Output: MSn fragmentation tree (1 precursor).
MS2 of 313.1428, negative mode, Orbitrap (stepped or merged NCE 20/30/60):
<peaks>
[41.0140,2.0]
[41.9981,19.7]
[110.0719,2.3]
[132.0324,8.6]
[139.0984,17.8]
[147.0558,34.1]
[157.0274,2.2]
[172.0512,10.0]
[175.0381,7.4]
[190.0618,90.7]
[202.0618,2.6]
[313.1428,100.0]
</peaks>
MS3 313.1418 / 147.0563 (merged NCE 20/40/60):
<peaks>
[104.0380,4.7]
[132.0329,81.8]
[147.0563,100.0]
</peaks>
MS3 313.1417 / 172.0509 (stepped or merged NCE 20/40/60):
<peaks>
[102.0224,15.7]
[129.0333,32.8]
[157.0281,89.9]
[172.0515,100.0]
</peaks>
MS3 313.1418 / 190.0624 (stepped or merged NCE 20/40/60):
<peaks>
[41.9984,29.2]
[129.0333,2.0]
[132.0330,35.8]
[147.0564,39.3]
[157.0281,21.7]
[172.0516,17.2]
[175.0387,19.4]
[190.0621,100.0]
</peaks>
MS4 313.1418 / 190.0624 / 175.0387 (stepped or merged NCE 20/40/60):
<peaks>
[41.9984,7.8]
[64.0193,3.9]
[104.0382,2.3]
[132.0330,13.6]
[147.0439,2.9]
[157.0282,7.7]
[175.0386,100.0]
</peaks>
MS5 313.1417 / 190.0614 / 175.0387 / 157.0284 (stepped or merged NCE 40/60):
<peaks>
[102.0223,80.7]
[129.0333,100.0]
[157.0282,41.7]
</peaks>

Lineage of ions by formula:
C15H17N6O2-, minus C7H10N4O gives C8H7N2O-
C15H17N6O2-, minus C6H11N3O gives C9H6N3O-
C15H17N6O2-, minus C6H9N3 gives C9H8N3O2-, minus CH3 gives C8H5N3O2-, minus H2O gives C8H3N3O-
{"adduct": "[M-H]-", "formula": "C15H18N6O2", "smiles": "CC(C)c1n[nH]c(CNC(=O)c2ccc3[nH]c(=O)n(C)c3c2)n1"}
